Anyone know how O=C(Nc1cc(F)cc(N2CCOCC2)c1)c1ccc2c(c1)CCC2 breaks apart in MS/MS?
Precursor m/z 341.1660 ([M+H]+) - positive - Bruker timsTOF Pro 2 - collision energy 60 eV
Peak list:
91.055 362 C7H7+
115.055 893
117.070 999 C9H9+
145.065 716 C10H9O+
